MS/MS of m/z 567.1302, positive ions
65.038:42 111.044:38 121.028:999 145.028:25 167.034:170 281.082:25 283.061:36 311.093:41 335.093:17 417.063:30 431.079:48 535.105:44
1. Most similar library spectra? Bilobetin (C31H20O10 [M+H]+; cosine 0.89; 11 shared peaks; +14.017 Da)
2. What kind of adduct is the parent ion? [M+H]+
3. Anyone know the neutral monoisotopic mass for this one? 566.1213
4. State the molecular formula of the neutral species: C32H22O10
5. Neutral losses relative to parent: CH4O (methanol) to 535.105
6. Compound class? Phenylpropanoids and polyketides > Flavonoids > Biflavonoids and polyflavonoids
7. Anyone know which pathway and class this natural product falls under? Shikimates and Phenylpropanoids > Flavonoids > Flavones
8. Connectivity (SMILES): COc1cc(O)c2c(=O)cc(-c3ccc(OC)c(-c4c(O)cc(O)c5c(=O)cc(-c6ccc(O)cc6)oc45)c3)oc2c1
9. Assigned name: Ginkgetin
10. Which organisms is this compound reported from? Ginkgo biloba, Taxus cuspidata and others
11. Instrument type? Orbitrap ID-X
12. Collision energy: NCE 60
